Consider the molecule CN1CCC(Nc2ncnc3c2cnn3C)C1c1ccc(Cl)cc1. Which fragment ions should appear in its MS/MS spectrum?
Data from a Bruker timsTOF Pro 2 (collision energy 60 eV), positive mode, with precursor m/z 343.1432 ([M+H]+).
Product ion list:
{"mz": [115.055, 116.062, 125.016, 128.062, 133.051, 157.088, 158.097, 159.104],
 "relInt": [96, 100, 29, 36, 34, 29, 49, 33],
 "annotation": ["C9H7+", "C9H8+", "C7H6Cl+", "C10H8+", "C6H5N4+", "C11H11N+", "C11H12N+", "C11H13N+"]}
Collision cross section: 182.4
